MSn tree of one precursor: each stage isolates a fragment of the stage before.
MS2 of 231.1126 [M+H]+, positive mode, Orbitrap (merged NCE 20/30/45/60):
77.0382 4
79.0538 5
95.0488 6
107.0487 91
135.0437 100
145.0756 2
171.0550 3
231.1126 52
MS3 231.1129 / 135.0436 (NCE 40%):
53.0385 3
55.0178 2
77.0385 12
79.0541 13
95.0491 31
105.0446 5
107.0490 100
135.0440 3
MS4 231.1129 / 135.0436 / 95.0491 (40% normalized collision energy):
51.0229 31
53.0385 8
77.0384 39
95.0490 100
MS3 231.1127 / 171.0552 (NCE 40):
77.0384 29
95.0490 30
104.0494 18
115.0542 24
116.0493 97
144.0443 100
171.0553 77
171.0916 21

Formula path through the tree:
C13H15N2O2+, minus C5H8N2 gives C8H7O2+, minus C2O gives C6H7O+
C13H15N2O2+, minus C3H8O gives C10H7N2O+
MolecularFormula:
C13H14N2O2
Structure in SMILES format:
c1cc(C(=O)O)ccc1Cn1nc(C)cc1C
